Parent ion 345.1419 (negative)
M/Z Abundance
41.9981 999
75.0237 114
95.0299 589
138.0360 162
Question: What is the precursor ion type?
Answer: [M-H]-
Question: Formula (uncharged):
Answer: C19H20F2N2O2
Question: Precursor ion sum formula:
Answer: C19H19F2N2O2-
Question: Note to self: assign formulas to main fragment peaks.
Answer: 138.0360 C7H5FNO-; 95.0299 C6H4F-; 75.0237 C6H3-; 41.9981 CNO-
Question: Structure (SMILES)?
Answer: CC(C)(CNC(=O)c1cccc(F)c1)CNC(=O)c1cccc(F)c1
Question: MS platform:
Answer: Orbitrap ID-X
Question: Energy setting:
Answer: NCE 60
